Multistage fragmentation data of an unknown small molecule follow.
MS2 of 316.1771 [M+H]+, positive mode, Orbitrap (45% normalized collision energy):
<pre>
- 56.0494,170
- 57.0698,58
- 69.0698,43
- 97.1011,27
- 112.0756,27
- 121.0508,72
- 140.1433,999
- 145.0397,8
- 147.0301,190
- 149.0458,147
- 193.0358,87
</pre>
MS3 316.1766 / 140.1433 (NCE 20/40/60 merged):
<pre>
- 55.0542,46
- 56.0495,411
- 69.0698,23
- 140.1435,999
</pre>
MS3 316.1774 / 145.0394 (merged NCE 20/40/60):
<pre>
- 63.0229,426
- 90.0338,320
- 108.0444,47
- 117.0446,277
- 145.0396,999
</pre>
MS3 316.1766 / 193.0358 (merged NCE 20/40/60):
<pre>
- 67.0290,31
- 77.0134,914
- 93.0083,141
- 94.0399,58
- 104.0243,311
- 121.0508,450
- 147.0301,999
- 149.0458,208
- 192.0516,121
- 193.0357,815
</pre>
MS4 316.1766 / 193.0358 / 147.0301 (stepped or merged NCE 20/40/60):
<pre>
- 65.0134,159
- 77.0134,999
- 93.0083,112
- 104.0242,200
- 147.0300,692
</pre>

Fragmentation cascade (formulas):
C16H22N5O2+, minus C7H4N4O2 gives C9H18N+
FORMULA: C16H21N5O2
SMILES: CC(C)(C)C1CCN(C(=O)c2nc3cncnc3[nH]c2=O)CC1
